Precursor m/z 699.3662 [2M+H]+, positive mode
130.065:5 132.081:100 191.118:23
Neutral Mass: 349.1790
Formula: C21H23N3O2
Fragments: 191.118 C11H15N2O+, 132.081 C9H10N+, 130.065 C9H8N+
Smiles: CC(=O)N1CCCc2cc(NC(=O)C3Cc4ccccc4CN3)ccc21
Instrument: Bruker timsTOF Pro 2
Collision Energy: 60 eV
Ccs: 259.7
